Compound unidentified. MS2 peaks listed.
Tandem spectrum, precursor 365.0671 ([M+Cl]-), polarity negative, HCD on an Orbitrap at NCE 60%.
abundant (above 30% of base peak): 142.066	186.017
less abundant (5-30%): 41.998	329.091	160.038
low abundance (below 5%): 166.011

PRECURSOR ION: C18H13ClF3N2O-
FORMULA: C18H13F3N2O
RDBE: 12
SMILES: Cc1nc2ccccc2cc1C(=O)Nc1ccc(C(F)(F)F)cc1
